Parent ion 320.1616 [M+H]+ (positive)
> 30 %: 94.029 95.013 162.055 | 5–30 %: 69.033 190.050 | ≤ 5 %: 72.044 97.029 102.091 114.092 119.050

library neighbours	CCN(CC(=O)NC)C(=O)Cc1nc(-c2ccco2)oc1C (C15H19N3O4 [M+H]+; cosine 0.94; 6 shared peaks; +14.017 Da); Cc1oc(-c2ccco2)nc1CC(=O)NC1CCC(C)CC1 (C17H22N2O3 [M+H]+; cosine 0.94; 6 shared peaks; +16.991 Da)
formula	C16H21N3O4
smiles	CCCNC(=O)CCNC(=O)Cc1nc(-c2ccco2)oc1C
instrument	Bruker timsTOF Pro 2
collision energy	60 eV
ccs	173.3
